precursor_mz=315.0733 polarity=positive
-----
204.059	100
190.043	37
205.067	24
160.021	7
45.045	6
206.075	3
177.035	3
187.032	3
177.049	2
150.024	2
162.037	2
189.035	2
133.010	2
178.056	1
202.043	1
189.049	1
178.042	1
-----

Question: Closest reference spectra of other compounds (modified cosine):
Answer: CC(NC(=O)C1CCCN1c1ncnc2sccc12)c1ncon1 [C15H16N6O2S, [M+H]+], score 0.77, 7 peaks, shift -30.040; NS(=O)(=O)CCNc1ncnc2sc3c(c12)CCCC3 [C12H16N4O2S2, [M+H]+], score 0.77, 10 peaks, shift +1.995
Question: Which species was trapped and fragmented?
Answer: [M+H]+
Question: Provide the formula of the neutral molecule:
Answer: C15H14N4S2
Question: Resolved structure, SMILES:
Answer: C(=NNc1ncnc2sc3c(c12)CCCC3)c1cccs1
Question: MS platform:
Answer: Orbitrap ID-X
Question: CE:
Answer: NCE 60%
